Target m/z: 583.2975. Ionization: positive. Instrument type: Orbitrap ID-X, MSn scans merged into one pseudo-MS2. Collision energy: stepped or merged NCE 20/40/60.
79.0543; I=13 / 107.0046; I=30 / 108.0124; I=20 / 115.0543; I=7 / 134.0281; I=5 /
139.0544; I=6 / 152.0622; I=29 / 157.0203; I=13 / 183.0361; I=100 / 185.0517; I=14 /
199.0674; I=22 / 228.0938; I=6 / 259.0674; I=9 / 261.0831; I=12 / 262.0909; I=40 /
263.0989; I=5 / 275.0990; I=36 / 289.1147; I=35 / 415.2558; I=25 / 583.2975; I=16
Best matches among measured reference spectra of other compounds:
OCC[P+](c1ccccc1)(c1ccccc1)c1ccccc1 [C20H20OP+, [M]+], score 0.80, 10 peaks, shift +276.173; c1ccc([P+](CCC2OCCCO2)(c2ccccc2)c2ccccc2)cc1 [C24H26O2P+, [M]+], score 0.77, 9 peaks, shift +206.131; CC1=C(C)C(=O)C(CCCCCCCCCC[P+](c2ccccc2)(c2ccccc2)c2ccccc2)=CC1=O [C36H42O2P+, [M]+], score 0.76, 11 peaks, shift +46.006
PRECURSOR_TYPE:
[M]+
Elemental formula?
C37H44O4P+
Label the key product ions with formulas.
415.2558 C29H36P+; 289.1147 C20H18P+; 275.0990 C19H16P+; 262.0909 C18H15P+; 183.0361 C12H8P+
SMILES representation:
COc1cc(C(=O)OCCCCCCCCCCC[P+](c2ccccc2)(c2ccccc2)c2ccccc2)ccc1O
